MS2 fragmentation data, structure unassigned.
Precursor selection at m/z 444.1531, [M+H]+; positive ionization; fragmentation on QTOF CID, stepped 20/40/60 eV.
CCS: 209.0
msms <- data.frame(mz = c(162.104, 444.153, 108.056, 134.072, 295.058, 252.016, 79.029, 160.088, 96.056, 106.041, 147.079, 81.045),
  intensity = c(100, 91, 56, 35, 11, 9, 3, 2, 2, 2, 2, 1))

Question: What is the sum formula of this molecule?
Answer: C21H25N5O2S2
Question: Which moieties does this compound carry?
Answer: tertiary amine; aniline nitrogen; benzene ring; piperidine; thiazole; pyrimidine
Question: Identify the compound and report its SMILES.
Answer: n1cccnc1N1CCC(N(C)Cc2csc(-c3ccc(S(C)(=O)=O)cc3)n2)CC1
